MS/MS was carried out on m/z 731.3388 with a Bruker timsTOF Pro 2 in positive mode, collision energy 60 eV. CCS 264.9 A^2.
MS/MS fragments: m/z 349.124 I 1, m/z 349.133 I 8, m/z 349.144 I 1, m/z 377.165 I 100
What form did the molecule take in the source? [2M+Na]+
Formula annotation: C21H23FN2O2
